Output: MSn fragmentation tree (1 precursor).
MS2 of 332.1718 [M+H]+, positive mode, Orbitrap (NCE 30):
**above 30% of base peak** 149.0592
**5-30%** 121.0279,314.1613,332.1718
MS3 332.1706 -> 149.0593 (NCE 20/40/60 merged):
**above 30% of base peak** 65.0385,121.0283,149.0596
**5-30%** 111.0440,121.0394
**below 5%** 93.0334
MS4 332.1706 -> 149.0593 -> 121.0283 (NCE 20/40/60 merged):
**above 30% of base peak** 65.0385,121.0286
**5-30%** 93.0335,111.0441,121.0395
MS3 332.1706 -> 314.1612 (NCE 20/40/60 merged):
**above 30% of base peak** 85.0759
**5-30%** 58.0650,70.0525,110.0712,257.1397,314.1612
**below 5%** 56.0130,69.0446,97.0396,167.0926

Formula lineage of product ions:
C16H22N5O3+ -(C7H13N5O)-> C9H9O2+ -(C2H4)-> C7H5O2+
C16H22N5O3+ -(H2O)-> C16H20N5O2+
FORMULA: C16H21N5O3
SMILES: CCOc1ccc(C(=O)NCc2nc(OC)nc(N(C)C)n2)cc1
